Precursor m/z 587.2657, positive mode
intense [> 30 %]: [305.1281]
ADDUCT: [2M+Na]+
FORMULA: C14H19FN2O3
INSTRUMENT: Bruker timsTOF Pro 2
COLLISION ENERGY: stepped 20/40/60 eV
CCS: 233.7
